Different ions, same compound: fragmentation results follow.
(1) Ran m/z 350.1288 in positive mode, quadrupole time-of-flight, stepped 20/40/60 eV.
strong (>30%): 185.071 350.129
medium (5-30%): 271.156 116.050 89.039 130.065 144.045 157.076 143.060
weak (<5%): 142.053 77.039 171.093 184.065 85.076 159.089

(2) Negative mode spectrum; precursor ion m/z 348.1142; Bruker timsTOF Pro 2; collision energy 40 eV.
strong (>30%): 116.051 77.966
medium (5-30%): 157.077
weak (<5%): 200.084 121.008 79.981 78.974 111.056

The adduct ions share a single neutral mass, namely 349.1215 from 350.1288 as [M+H]+; 349.1215 from 348.1142 as [M-H]-.
Formula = C15H19N5O3S
Fragments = from the [M-H]- precursor, 200.084 C11H10N3O-, 157.077 C10H9N2-, 121.008 C2H5N2O2S-, 79.981 H2NO2S-, 77.966 NO2S-
Smiles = Cc1cc(C(=O)N2CCN(S(N)(=O)=O)CC2)nn1-c1ccccc1
Name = 4-(5-methyl-1-phenyl-1H-pyrazole-3-carbonyl)piperazine-1-sulfonamide
